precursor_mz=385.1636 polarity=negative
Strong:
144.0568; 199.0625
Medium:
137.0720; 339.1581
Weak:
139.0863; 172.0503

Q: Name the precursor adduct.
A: [M+HCOO]-
Q: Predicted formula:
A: C17H20N6O2
Q: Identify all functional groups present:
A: lactam, urea, pyridine, pyrrolidine, pyrazole
Q: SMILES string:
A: O=C1CC2(CCN(C(=O)NCc3ccnc(-n4cccn4)c3)C2)CN1
Q: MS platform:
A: Bruker timsTOF Pro 2
Q: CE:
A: 40 eV
Q: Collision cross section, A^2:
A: 196.9
